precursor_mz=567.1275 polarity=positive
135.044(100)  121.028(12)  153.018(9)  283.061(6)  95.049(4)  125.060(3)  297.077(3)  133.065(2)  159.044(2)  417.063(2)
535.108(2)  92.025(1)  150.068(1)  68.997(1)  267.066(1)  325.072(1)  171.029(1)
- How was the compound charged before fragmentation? [M+H]+
- State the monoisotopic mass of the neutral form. 566.1213
- Formula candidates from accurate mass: C26H23N4O9P (-0.1 ppm), C19H33Cl2N2O11P (+0.6 ppm), C32H22O10 (-1.9 ppm), C31H26ClF2O4P (-4.1 ppm); 415 CHNOPSFCl formulas within 5 ppm
- Deduce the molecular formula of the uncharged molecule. C32H22O10
- MS2 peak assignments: 153.018 C7H5O4+, 135.044 C8H7O2+, 95.049 C6H7O+
- If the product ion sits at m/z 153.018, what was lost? C25H18O6
- Anything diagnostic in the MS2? 153.018 = flavonoid A-ring RDA ion (1,3A+)
- Compound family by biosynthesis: Shikimates and Phenylpropanoids; Flavonoids; Flavones
- Inferred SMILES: COc1ccc(-c2cc(=O)c3c(O)cc(O)c(-c4cc(-c5cc(=O)c6c(O)cc(O)cc6o5)ccc4OC)c3o2)cc1
- Best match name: Isoginkgetin
- Literature-reported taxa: Ginkgo biloba, Podocarpus neriifolius, Podocarpus macrophyllus and 1 more
- Which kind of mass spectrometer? Orbitrap ID-X
- Which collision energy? NCE 60
